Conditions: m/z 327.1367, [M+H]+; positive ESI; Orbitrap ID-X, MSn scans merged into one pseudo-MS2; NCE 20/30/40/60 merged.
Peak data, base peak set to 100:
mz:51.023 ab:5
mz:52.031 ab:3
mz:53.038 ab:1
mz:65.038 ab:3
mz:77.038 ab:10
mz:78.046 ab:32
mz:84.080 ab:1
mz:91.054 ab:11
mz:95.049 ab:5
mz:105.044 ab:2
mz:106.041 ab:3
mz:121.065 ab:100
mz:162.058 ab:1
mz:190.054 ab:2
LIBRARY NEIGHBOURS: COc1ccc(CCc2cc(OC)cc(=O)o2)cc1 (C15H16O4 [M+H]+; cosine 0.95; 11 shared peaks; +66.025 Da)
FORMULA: C15H22N2O4S
FRAGMENTS: 121.065 C8H9O+; 95.049 C6H7O+; 91.054 C7H7+; 78.046 C6H6+; 77.038 C6H5+; 65.038 C5H5+; 52.031 C4H4+; 51.023 C4H3+
DIAGNOSTIC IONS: 121.065 = methoxybenzyl; 91.054 = benzyl/tropylium; 77.038 = phenyl
CLASS: Piperidines
SMILES: COc1ccc(CNC(=O)C2CCN(S(C)(=O)=O)CC2)cc1
